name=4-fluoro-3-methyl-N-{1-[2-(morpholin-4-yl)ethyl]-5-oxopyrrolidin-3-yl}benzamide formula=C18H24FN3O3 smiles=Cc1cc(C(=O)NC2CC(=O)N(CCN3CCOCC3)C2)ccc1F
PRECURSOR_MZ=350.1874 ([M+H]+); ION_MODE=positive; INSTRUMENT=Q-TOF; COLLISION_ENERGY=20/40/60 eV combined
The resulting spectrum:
# LARGE (30-100%)
110.0606 / 350.1891
# MEDIUM (5-30%)
82.0658 / 197.1289 / 263.1199
# SMALL (0-5%)
114.0920 / 137.0403
CCS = 181.9
